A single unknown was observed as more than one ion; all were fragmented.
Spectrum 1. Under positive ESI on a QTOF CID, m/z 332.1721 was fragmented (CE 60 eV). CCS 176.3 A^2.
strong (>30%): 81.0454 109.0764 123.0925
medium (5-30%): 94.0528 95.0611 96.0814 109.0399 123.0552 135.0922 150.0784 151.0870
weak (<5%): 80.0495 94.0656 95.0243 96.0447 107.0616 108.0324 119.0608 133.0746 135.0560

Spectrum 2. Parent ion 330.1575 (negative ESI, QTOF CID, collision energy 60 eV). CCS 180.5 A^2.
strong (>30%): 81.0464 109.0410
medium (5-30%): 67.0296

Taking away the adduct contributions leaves 331.1648 from 332.1721 as [M+H]+, 331.1648 from 330.1575 as [M-H]-.
formula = C16H21N5O3
fragments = from the [M-H]- precursor, 109.0410 C5H5N2O-, 81.0464 C4H5N2-, 67.0296 C3H3N2-
name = N-[(2R,3S)-2-(1-ethyl-1H-pyrazol-4-yl)oxan-3-yl]-2-hydroxy-6-methylpyrimidine-4-carboxamide
smiles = CCn1cc(C2OCCCC2NC(=O)c2cc(C)nc(O)n2)cn1
